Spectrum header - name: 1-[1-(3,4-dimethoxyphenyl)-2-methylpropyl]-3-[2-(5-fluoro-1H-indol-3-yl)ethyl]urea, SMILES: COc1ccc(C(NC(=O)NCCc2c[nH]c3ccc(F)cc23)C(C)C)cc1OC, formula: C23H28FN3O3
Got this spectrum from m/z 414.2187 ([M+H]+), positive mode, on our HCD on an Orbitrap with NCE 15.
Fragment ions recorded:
193.122 | 100 C12H17O2+; 72.081 | 19 C4H10N+; 179.098 | 17 C10H12FN2+; 162.071 | 12 C10H9FN+; 276.151 | 6 C15H19FN3O+; 414.219 | 3 C23H29FN3O3+
